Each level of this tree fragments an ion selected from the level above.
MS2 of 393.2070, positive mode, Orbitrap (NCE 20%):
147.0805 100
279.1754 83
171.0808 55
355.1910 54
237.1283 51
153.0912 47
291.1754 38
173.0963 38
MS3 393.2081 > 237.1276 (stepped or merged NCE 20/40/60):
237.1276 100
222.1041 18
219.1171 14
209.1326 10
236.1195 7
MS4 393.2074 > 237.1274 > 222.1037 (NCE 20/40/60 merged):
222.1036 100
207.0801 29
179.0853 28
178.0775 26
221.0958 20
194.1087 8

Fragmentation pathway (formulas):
C22H30FO5+ -(C5H13FO4)-> C17H17O+ -(CH3)-> C16H14O+
1. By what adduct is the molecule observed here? [M+H]+
2. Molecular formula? C22H29FO5
3. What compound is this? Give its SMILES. CC1CC2C3CCC4=CC(=O)C=CC4(C)C3(F)C(O)CC2(C)C1(O)C(=O)CO
